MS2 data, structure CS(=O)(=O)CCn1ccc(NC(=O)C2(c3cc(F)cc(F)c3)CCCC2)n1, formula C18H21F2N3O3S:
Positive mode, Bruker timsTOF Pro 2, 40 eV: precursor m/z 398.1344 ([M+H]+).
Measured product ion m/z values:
# ABUNDANT (>30%)
127.0357 [C7H5F2+],181.0827 [C11H11F2+]
# LESS ABUNDANT (5-30%)
107.0165 [C3H7O2S+],190.0649,200.0491 [C7H10N3O2S+],292.1258 [C15H16F2N3O+],398.1342 [C18H22F2N3O3S+]
# LOW ABUNDANCE (<5%)
67.0549 [C5H7+],84.0562 [C3H6N3+],94.0406,216.0437 [C7H10N3O3S+],318.1419 [C17H18F2N3O+]
